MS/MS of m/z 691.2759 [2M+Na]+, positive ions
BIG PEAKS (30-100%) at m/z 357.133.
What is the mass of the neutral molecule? 334.1430
Give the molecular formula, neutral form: C19H18N4O2
Which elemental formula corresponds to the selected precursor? C38H36N8NaO4+
Instrument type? Bruker timsTOF Pro 2
Collision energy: 40 eV
Collision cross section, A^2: 251.1
